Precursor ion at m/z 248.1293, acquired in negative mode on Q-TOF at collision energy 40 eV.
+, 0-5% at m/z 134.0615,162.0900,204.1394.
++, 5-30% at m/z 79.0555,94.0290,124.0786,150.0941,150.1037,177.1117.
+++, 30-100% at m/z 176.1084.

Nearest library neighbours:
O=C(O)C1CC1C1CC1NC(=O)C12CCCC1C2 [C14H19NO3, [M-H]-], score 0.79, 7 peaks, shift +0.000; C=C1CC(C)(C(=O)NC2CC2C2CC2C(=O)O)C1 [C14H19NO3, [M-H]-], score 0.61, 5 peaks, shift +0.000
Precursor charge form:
[M-H]-
Exact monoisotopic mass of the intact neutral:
249.1365
Formula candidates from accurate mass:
C14H19NO3 (+0.3 ppm), C9H20ClN5O (+3.8 ppm), C11H20FNO4 (-4.3 ppm), C12H16FN5 (-9.6 ppm); 8 CHNOPSFCl formulas within 10 ppm
Which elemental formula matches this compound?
C14H19NO3
Fragment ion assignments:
176.1084 C11H14NO-; 150.0941 C9H12NO-; 94.0290 C5H4NO-
Loss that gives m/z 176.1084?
C3H4O2
Write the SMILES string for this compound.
CC1(C(=O)NC2CC2C2CC2C(=O)O)CC=CC1
